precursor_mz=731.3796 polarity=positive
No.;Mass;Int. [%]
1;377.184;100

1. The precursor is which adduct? [2M+Na]+
2. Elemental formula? C21H26N2O3
3. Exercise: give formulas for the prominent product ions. 377.184 C21H26N2NaO3+
4. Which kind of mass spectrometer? Bruker timsTOF Pro 2
5. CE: stepped 20/40/60 eV
6. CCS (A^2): 276.3
